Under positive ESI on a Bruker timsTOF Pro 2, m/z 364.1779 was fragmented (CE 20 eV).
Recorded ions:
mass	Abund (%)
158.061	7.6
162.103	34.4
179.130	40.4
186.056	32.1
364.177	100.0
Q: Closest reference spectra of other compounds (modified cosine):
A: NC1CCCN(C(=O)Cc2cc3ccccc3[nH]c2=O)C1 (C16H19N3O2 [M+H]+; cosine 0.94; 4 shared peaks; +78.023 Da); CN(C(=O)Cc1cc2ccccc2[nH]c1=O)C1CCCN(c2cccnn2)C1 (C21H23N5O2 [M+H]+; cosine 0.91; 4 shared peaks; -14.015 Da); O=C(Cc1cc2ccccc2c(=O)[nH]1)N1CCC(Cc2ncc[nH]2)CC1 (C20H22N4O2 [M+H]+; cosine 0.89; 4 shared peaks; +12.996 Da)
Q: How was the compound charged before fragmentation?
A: [M+H]+
Q: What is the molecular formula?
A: C20H21N5O2
Q: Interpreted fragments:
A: 186.056 C11H8NO2+, 179.130 C9H15N4+, 162.103 C9H12N3+, 158.061 C10H8NO+
Q: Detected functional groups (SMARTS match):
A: amide; benzene ring; pyridine; piperidine; pyrimidine
Q: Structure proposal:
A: O=C(Cc1cc2ccccc2[nH]c1=O)NC1CCCN(c2ncccn2)C1
